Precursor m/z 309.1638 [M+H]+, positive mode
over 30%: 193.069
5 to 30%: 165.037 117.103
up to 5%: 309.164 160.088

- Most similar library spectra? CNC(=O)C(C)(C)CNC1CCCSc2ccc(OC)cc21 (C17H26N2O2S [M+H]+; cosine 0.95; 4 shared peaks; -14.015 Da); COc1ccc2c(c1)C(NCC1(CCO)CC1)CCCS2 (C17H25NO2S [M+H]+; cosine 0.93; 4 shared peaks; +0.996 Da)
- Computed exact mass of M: 308.1558
- Formula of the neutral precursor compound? C16H24N2O2S
- Major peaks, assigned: 193.069 C11H13OS+, 165.037 C9H9OS+, 117.103 C5H13N2O+
- Record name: N-ethyl-2-[(7-methoxy-2,3,4,5-tetrahydro-1-benzothiepin-5-yl)amino]-N-methylacetamide
- Compound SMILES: CCN(C)C(=O)CNC1CCCSc2ccc(OC)cc21
- Which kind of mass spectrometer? Bruker timsTOF Pro 2
- Collision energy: 20 eV
- CCS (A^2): 175.5
